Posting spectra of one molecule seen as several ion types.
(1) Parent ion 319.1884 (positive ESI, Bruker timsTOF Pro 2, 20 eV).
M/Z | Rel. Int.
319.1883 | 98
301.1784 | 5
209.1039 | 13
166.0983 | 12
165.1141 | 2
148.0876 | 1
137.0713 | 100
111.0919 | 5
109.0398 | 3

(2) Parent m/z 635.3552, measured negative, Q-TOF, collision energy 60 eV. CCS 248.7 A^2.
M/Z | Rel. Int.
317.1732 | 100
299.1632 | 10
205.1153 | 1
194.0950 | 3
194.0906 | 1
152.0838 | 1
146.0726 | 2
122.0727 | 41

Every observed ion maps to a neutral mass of 318.1811 from 319.1884 as [M+H]+, 318.1812 from 635.3552 as [2M-H]-.
Assigned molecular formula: C15H22N6O2
Product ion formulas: from the [2M-H]- precursor, 317.1732 C15H21N6O2-, 299.1632 C15H19N6O-, 194.0950 C9H12N3O2-, 122.0727 C6H8N3-
Compound: 1-ethyl-3-methyl-N-{[(2R,5S)-5-(3-methyl-1H-1,2,4-triazol-5-yl)oxolan-2-yl]methyl}-1H-pyrazole-4-carboxamide
What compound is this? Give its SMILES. CCn1cc(C(=O)NCC2CCC(c3nc(C)n[nH]3)O2)c(C)n1
